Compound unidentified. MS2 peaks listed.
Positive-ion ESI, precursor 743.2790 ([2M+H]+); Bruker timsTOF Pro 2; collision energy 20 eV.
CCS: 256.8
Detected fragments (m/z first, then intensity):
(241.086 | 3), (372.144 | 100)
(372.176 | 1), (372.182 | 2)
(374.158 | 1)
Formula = C20H21NO6
Smiles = COc1cc(C(=O)N2CCOC(C(=O)O)C2)ccc1OCc1ccccc1
